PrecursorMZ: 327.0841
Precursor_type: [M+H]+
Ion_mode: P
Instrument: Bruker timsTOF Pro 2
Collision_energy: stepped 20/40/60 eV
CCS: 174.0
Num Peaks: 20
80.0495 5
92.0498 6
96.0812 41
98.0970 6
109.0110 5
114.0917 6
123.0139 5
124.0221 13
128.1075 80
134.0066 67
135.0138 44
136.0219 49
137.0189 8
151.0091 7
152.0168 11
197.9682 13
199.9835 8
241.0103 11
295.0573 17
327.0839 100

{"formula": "C14H18N2O3S2", "groups": "methoxy; sulfonamide; pyridine; piperidine; thiophene", "smiles": "COCC1CCCN(S(=O)(=O)c2cnc3ccsc3c2)C1"}
